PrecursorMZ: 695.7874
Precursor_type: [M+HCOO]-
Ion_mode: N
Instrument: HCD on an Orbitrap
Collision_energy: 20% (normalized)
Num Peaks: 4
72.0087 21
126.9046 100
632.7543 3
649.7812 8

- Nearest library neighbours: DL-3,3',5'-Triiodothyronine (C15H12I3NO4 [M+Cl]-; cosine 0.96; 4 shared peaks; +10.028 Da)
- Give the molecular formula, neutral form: C15H12I3NO4
- Which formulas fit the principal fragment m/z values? 649.7812 C15H11I3NO4-; 126.9046 I-; 72.0087 C2H2NO2-
- From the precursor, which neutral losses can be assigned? CH2O2 (formic acid from the adduct) to 649.7812
- Can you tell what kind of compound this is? Organic acids and derivatives > Carboxylic acids and derivatives > Amino acids, peptides, and analogues
- Identify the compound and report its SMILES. Ic1cc(CC(N)C(=O)O)cc(I)c1Oc1ccc(O)c(I)c1
- Proper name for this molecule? liothyronine
- Which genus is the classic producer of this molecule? Homo
